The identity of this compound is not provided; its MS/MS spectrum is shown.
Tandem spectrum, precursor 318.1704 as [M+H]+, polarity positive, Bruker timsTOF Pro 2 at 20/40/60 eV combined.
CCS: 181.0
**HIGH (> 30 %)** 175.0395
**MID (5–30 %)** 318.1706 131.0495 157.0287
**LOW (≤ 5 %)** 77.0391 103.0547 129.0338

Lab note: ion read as [M+H]+, so M = 318.1704 - 1.0073 = 317.1631 Da.
10 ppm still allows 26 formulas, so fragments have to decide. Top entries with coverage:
C9H25FN5O4P +1.0 ppm, 96%
C18H23NO4 +1.3 ppm, 100%
C16H25F2NOS +2.0 ppm, 82%
C13H24ClN5O2 +4.0 ppm, 80%
C14H19N7O2 +9.8 ppm, 24%
Note: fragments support C18H23NO4 best. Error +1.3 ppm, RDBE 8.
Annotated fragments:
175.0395 C10H7O3+, loss of C8H17NO
157.0287 C10H5O2+, loss of C8H19NO2
131.0495 C9H7O+, loss of C9H17NO3
103.0547 C8H7+, loss of C10H17NO4
77.0391 C6H5+, loss of C12H19NO4; phenyl
Fragments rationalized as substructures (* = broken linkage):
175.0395 *Cc1ccc2oc(C(=O)O)cc2c1
157.0287 *Cc1ccc2oc(C(*)=O)cc2c1
131.0495 *Cc1ccc2oc(*)cc2c1
Hit: 5-{[2-(propan-2-yl)-1,4-oxazepan-4-yl]methyl}-1-benzofuran-2-carboxylic acid, C18H23NO4, CC(C)C1CN(Cc2ccc3oc(C(=O)O)cc3c2)CCCO1
